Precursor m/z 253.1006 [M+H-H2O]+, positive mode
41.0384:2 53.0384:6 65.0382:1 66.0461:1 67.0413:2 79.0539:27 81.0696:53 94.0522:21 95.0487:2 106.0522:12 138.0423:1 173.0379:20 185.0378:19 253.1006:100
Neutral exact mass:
270.1038
Composition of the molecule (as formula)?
C12H18N2O3S
PRECURSOR_FORMULA:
C12H17N2O2S+
Exercise: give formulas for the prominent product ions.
185.0378 C7H9N2O2S+; 173.0379 C6H9N2O2S+; 94.0522 C5H6N2+; 81.0696 C6H9+; 79.0539 C6H7+
Neutral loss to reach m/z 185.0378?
C5H8
Substructures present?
sulfone; alcohol; pyridine
Identify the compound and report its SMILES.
c1nc(NCC2(O)CCCC2)ccc1S(C)(=O)=O
Instrument:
Orbitrap ID-X
CE:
merged NCE 20/45/60
